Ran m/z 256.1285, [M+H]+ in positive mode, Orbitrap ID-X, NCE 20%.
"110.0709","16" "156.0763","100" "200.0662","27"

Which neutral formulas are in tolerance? C11H17N3O4 (-2.7 ppm), C11H20ClF2NO (+4.2 ppm), C10H20F2NO2P (+4.9 ppm); 7 CHNOPSFCl formulas within 5 ppm
Q: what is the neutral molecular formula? C11H17N3O4
What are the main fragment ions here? 200.0662 C7H10N3O4+; 156.0763 C6H10N3O2+; 110.0709 C5H8N3+
Anything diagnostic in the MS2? 110.0709 = histidine immonium
Compound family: Amino acids, peptides, and analogues
Give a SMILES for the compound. CC(C)(C)OC(=O)NC(Cc1cnc[nH]1)C(=O)O
Identify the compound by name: Boc-His-OH
